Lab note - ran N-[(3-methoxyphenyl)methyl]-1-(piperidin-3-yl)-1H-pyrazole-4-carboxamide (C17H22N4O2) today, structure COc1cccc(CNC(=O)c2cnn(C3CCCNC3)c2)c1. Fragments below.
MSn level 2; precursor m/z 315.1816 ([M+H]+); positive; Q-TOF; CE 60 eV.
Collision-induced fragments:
mz <- c(77.039, 82.066, 84.082, 91.055, 121.065)
abundance <- c(3, 3, 100, 10, 9)
annotation <- c("C6H5+", "C5H8N+", "C5H10N+", "C7H7+", "C8H9O+")
